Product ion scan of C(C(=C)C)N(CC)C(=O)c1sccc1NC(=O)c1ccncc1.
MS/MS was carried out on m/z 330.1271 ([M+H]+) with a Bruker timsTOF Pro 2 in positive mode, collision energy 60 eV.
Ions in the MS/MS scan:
over 30% | 151.9805	203.0279	231.0230
5 to 30% | 78.0342	79.0418	80.0497	105.0455	106.0291	131.0607	135.0140	148.0224	155.0611	175.0329	185.0172	187.0334
up to 5% | 160.0218
CCS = 185.6
